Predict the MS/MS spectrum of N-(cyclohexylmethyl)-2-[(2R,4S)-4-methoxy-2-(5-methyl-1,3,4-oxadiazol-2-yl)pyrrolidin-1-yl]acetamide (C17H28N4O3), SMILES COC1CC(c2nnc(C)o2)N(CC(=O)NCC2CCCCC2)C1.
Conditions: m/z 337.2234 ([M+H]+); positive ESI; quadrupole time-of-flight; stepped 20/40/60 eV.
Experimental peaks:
80.0492 41 C5H6N+
97.1014 3 C7H13+
125.0713 6 C6H9N2O+
221.1653 29 C13H21N2O+
253.1916 100 C14H25N2O2+
Ion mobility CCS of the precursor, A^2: 189.1
